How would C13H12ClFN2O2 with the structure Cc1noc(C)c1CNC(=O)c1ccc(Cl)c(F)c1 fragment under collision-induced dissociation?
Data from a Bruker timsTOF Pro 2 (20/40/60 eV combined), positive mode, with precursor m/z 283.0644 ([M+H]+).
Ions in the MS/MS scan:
98.061   28 "C5H8NO+"; 108.985   17; 110.061   77; 128.991   66 "C6H3ClF+"; 156.002   9 "C7H4ClFN+"; 156.988   93; 174.013   8 "C7H6ClFNO+"; 283.065   100 "C13H13ClFN2O2+"
